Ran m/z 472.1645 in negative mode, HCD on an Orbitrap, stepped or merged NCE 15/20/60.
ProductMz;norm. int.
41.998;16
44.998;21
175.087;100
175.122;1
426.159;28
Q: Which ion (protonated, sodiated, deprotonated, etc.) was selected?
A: [M+HCOO]-
Q: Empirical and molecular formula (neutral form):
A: C23H26ClN3O3
Q: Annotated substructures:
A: lactam, urea, benzene ring, piperazine, aryl chloride
Q: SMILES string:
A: O=C1NCCN(C(=O)NCC2(c3cccc(Cl)c3)CCOCC2)C1c1ccccc1
